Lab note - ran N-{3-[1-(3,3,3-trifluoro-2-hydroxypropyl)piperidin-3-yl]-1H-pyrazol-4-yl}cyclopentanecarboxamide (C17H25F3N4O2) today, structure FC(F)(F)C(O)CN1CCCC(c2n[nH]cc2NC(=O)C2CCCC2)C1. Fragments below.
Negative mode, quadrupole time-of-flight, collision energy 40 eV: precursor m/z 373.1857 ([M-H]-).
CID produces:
ABUNDANT (above 30% of base peak):
303.183 [C16H23N4O2-]
LESS ABUNDANT (5-30%):
232.146 [C13H18N3O-] / 244.147 / 273.172 [C15H21N4O-] / 275.189 / 285.173
LOW ABUNDANCE (below 5%):
206.130 [C11H16N3O-] / 242.132
Collision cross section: 195.2
